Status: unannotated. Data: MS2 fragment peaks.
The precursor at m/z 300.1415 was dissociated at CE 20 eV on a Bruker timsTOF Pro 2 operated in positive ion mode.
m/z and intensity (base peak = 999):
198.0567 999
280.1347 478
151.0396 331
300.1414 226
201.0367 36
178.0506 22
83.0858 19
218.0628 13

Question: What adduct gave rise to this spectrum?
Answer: [M+H]+
Question: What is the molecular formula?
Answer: C15H19F2NO3
Question: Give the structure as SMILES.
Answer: C1(C)(CNC(=O)c2ccc(OC)cc2OC(F)F)CCC1
